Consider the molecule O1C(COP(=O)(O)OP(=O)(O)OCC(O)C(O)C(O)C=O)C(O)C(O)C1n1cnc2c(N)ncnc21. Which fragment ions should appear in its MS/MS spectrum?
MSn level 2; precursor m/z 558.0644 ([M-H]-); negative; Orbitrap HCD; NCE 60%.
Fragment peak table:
INTENSE: [78.958	96.969]
MODERATE: [134.046	150.979	158.924]
FAINT: [138.980	272.955]
